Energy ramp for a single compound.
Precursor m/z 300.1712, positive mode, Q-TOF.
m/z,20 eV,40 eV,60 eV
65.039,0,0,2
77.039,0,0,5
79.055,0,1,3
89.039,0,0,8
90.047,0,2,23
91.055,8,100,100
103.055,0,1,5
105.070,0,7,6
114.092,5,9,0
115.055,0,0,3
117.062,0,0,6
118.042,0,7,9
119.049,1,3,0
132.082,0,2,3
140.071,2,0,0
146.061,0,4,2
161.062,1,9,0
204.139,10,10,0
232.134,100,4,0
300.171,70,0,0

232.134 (C14H18NO2+) is most intense at low collision energy but is overtaken by 91.055 (C7H7+) at high collision energy.
Question: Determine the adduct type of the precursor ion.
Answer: [M+H]+
Question: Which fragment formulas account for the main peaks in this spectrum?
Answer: 232.134 C14H18NO2+; 204.139 C13H18NO+; 91.055 C7H7+; 90.047 C7H6+
Question: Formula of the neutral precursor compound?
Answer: C17H21N3O2
Question: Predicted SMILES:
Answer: CC1COCCN(C(=O)c2ccc(Cn3ccnc3)cc2)C1
Question: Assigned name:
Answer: 4-{4-[(1H-imidazol-1-yl)methyl]benzoyl}-6-methyl-1,4-oxazepane
